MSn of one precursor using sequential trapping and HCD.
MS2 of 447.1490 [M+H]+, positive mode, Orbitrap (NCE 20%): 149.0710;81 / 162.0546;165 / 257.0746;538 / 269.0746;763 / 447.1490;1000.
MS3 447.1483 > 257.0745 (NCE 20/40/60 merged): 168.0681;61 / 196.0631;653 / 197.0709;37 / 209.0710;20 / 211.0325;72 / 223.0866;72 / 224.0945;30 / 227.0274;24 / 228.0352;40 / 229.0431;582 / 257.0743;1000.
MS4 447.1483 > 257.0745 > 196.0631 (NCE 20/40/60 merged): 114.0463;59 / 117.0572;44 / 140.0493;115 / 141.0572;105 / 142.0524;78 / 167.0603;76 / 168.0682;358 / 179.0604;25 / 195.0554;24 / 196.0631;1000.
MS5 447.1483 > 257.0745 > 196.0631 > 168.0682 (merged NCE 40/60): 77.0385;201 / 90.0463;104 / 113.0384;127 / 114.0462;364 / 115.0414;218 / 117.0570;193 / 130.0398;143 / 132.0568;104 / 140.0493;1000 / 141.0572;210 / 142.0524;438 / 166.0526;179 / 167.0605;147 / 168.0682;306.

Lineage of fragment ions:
C24H23N4O3S+ -(C10H10N2O2)-> C14H13N2OS+
{"formula": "C24H22N4O3S", "name": "4-ACETAMIDO-N-[(6-ETHYL-5-OXO-5,6-DIHYDROPYRIDO[2,3-B][1,5]BENZOTHIAZEPIN-9-YL)METHYL]BENZAMIDE", "smiles": "CCN1C(=O)c2cccnc2Sc2cc(CNC(=O)c3ccc(NC(C)=O)cc3)ccc21"}
